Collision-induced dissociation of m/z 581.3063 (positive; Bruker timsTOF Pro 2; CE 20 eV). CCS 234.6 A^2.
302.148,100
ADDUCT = [2M+Na]+
FORMULA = C14H21N3O3
FRAGMENTS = 302.148 C14H21N3NaO3+
